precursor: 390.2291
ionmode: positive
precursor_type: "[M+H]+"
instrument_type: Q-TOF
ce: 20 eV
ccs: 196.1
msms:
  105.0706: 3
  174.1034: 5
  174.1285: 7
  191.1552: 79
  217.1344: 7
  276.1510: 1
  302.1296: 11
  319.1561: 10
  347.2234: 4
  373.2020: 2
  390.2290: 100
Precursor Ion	C23H28N5O+
Fragments	319.1561 C19H19N4O+; 302.1296 C19H16N3O+; 191.1552 C12H19N2+
Neutral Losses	C4H9N (pyrrolidine) to 319.1561
Formula	C23H27N5O
Smiles	C1CCN(Cc2cccc(CNC(=O)Nc3nn(C)cc3-c3ccccc3)c2)C1
